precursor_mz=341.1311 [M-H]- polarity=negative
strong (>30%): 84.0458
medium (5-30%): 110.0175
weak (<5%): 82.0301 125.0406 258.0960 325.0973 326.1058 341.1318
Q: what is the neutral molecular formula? C19H19FN2O3
Assigned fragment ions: 110.0175 C6H3FO-; 84.0458 C4H6NO-
Canonical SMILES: Fc1ccc(C(=O)Nc2ccc(CN3CCCC3=O)cc2)cc1OC
Which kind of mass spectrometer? Bruker timsTOF Pro 2
CE: 40 eV
Collision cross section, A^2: 191.7
